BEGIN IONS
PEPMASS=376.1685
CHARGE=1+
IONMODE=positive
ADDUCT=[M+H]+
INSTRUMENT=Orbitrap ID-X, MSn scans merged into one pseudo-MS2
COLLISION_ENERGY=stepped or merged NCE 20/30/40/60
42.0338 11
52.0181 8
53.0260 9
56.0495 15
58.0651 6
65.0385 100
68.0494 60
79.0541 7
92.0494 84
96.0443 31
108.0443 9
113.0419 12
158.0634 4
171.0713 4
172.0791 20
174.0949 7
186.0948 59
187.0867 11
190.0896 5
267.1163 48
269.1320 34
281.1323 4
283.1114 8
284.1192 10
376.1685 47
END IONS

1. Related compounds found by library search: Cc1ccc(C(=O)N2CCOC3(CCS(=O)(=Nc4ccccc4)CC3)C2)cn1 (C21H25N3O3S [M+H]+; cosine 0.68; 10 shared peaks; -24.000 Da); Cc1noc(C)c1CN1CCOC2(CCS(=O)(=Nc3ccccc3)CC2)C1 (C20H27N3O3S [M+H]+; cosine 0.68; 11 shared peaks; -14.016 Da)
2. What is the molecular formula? C19H25N3O3S
3. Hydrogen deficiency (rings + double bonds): 9
4. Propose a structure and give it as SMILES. Cc1nocc1CN1CCOC2(CCS(=O)(=Nc3ccccc3)CC2)C1
